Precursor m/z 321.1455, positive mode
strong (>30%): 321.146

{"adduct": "[M+H]+", "neutral_mass": "320.1386", "candidate_formulas": "C17H16N6O (-1.0 ppm), C22H18F2 (+1.8 ppm), C15H26FO2PS (+2.2 ppm), C10H22F2N2O7 (-4.0 ppm); 22 CHNOPSFCl formulas within 5 ppm", "formula": "C17H16N6O", "smiles": "c1ccc2oc(C3CCCN(c4ccc5nncn5n4)C3)nc2c1", "instrument": "Orbitrap ID-X", "collision_energy": "20% (normalized)"}
